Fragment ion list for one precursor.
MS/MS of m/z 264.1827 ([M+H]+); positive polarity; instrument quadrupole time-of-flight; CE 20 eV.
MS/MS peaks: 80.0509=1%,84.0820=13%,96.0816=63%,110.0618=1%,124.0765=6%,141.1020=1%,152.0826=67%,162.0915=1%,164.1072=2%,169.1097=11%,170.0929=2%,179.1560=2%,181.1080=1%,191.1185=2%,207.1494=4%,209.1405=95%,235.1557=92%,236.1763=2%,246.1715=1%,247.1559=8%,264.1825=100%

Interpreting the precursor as [M+H]+ gives M = 264.1827 - 1.0073, i.e. 263.1754 Da.
There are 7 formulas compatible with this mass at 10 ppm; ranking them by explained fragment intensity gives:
C13H21N5O +3.1 ppm, 99%
C13H29NS2 +4.9 ppm, 56%
C12H25NO5 +8.2 ppm, 56%
m/z 152.0826 is explained by C13H21N5O as C7H10N3O+; no subformula of C13H29NS2 matches it.
Top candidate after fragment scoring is C13H21N5O at +3.1 ppm with RDBE 6.
How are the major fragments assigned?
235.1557 C12H19N4O+, loss of CH3N
209.1405 C10H17N4O+, loss of C3H5N
152.0826 C7H10N3O+, loss of C6H12N2
96.0816 C6H10N+, loss of C7H12N4O
84.0820 C5H10N+, loss of C8H12N4O
Each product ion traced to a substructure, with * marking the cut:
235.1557 *CC1(*)CC(NC(=O)c2nnn(CC)c2CC)C1
209.1405 *CC(C*)NC(=O)c1nnn(CC)c1CC
152.0826 *C(=O)c1nnn(CC)c1CC
96.0816 *C1CC2(C1)CC2N
Structure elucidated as CCc1c(C(=O)NC2CC3(C2)CC3N)nnn1CC; its formula is C13H21N5O.
